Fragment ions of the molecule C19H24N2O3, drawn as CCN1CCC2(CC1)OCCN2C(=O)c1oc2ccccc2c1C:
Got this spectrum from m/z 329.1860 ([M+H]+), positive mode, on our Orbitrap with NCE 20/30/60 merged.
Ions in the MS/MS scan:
329.186:38[C19H25N2O3+] 273.122:6[C15H17N2O3+] 255.111:2 202.086:96[C12H12NO2+] 195.113:3[C10H15N2O2+] 160.039:3[C9H6NO2+] 159.043:100[C10H7O2+] 110.096:2[C7H12N+] 103.054:3[C8H7+] 86.096:6[C5H12N+] 58.065:10[C3H8N+] 57.070:3[C4H9+]
